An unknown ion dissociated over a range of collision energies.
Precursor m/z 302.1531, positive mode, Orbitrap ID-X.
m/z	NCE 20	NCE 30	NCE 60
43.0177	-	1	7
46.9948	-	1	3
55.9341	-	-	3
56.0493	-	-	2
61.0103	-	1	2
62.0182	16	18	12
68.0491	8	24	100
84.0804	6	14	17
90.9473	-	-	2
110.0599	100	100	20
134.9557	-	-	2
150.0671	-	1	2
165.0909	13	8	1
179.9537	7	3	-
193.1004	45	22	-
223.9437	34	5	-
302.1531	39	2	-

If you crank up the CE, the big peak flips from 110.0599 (C6H8NO+) to 68.0491 (C4H6N+).
Q: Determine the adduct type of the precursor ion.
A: [M+H]+
Q: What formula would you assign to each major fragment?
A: 193.1004 C7H17N2O2S+; 110.0599 C6H8NO+; 84.0804 C5H10N+; 68.0491 C4H6N+
Q: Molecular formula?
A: C13H23N3O3S
Q: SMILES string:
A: Cc1noc(C)c1CN1CCCC(N(C)S(C)(=O)=O)C1
